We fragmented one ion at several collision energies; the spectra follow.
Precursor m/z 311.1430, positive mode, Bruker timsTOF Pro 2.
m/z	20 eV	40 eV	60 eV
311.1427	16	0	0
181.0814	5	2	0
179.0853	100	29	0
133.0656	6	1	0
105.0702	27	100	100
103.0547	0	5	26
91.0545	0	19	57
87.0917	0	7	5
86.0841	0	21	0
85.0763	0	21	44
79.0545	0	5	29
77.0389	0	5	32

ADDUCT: [M+H]+
FRAGMENTS: 105.0702 C8H9+; 103.0547 C8H7+; 91.0545 C7H7+; 86.0841 C4H10N2+; 85.0763 C4H9N2+; 79.0545 C6H7+; 77.0389 C6H5+
FORMULA: C15H22N2O3S
SMILES: CCS(=O)(=O)N1CCN(C(=O)CCc2ccccc2)CC1
NAME: 1-[4-(ethanesulfonyl)piperazin-1-yl]-3-phenylpropan-1-one
